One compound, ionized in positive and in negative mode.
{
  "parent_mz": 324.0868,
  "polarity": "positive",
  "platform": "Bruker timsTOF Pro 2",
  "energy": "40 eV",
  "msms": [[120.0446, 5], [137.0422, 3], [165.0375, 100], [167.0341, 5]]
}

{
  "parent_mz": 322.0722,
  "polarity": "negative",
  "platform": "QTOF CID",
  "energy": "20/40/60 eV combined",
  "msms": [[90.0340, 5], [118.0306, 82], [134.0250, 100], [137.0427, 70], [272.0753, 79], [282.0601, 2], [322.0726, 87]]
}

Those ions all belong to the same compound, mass 323.0795 from 324.0868 as [M+H]+; 323.0795 from 322.0722 as [M-H]-.
- Molecular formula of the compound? C16H15F2NO2S
- What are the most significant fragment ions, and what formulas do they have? from the [M-H]- precursor, 272.0753 C15H14NO2S-, 137.0427 C8H9S-, 134.0250 C7H4NO2-, 90.0340 C6H4N-
- Annotated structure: C1CCCc2cc(C(=O)Nc3ccccc3OC(F)F)sc21
